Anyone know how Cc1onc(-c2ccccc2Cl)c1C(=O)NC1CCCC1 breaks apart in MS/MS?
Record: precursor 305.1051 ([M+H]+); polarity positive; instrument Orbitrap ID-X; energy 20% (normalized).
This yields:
(178.0054,81%)|(220.0161,41%)|(237.0425,13%)|(305.1050,100%)
